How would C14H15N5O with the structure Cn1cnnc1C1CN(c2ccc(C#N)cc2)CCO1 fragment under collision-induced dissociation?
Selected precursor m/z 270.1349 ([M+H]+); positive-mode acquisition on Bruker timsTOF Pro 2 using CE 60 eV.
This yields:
mass_to_charge = [102.0344, 104.0502, 116.0504, 129.0459, 130.0441, 131.0614, 143.0616, 145.0772]
intensity = [100, 29, 48, 49, 23, 78, 58, 27]
ion = ["C7H4N+", "C7H6N+", "C8H6N+", "C8H5N2+", "C9H6O+", "C8H7N2+", "C9H7N2+", "C9H9N2+"]
CCS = 166.3
